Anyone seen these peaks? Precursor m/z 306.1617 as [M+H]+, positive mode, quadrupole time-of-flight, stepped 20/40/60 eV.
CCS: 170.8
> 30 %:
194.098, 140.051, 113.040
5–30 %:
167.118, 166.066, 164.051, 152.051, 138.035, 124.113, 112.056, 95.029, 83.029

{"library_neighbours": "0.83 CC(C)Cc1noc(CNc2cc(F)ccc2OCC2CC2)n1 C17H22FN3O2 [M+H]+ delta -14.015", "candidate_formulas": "C16H20FN3O2 (+1.5 ppm), C13H21F2N3O3 (-2.2 ppm), C15H25ClFNO2 (-4.5 ppm); 20 CHNOPSFCl formulas within 10 ppm", "formula": "C16H20FN3O2", "groups": "aniline nitrogen; benzene ring; aryl fluoride", "smiles": "CCCc1noc(CNc2cc(F)ccc2OCC2CC2)n1"}
